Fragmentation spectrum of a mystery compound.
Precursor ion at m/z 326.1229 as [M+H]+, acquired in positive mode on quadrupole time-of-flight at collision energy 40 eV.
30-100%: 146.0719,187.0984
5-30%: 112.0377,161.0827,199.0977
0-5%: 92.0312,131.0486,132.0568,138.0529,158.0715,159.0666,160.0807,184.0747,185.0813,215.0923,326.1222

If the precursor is [M+H]+, then M = 326.1229 - 1.0073 = 325.1156 Da.
Filtering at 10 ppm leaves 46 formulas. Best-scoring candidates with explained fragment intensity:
C14H14F3N5O +1.8 ppm, 100%
C10H16N9O2P -2.6 ppm, 100%
C11H16ClN9O -3.1 ppm, 98%
C16H15N5O3 -5.7 ppm, 99%
C11H15N7O5 +6.6 ppm, 99%
While C14H14F3N5O and C10H16N9O2P explain an equal share of the peaks, the assignment goes to C14H14F3N5O (+1.8 ppm, RDBE 9).
Formulas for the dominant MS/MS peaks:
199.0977 C11H11N4+, loss of C3H4F3NO
187.0984 C10H11N4+, loss of C4H4F3NO
161.0827 C8H9N4+, loss of C6H6F3NO
112.0377 C3H5F3N+, loss of C11H10N4O
92.0312 C3H4F2N+, loss of C11H11FN4O
Portions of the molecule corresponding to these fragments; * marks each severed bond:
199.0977 *CCC(*)N(C)c1ccc2nccnc2n1
187.0984 *CC(*)N(C)c1ccc2nccnc2n1
161.0827 *N(C)c1ccc2nccnc2n1
112.0377 *CN(*)CC(F)(F)F
Solution: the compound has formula C14H14F3N5O and SMILES CN(c1ccc2nccnc2n1)C1CCN(CC(F)(F)F)C1=O.
